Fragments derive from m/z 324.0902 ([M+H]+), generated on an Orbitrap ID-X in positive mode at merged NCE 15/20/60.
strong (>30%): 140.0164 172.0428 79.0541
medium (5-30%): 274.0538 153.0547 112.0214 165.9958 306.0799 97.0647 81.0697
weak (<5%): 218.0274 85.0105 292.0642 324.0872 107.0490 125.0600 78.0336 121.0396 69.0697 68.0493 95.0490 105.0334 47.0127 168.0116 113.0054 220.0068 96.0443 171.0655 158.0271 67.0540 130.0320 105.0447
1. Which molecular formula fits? C15H17NO5S
2. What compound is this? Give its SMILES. COC(=O)c1cc(C)sc1NC(=O)C1CC=CCC1C(=O)O
